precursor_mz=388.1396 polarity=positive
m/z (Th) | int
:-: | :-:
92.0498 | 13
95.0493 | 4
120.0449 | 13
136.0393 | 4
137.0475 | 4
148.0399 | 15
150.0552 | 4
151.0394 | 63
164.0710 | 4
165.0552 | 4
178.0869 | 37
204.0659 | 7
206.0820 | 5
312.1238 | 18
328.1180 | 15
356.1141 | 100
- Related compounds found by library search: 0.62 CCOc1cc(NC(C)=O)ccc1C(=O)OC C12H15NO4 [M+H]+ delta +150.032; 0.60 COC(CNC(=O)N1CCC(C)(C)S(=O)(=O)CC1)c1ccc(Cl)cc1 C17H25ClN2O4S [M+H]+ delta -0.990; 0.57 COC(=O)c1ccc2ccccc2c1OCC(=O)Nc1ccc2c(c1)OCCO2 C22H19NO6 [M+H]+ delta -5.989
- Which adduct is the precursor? [M+H]+
- Possible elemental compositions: C21H25NO2S2 (-0.9 ppm), C20H21NO7 (+1.3 ppm), C18H23F2NO4S (+1.9 ppm), C10H22FN7O6S (-3.4 ppm); 110 CHNOPSFCl formulas within 10 ppm
- Assigned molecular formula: C20H21NO7
- For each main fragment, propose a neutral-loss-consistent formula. 356.1141 C19H18NO6+, 328.1180 C18H18NO5+, 312.1238 C18H18NO4+, 178.0869 C10H12NO2+, 151.0394 C8H7O3+, 148.0399 C8H6NO2+, 120.0449 C7H6NO+, 92.0498 C6H6N+
- Substructures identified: ester; amide; methoxy; benzene ring
- Which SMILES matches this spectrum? COC(=O)c1ccc(OC)cc1OCC(=O)Nc1ccc2c(c1)OCCCO2
- MS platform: Bruker timsTOF Pro 2
- Which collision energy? 20/40/60 eV combined
- CCS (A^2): 193.1
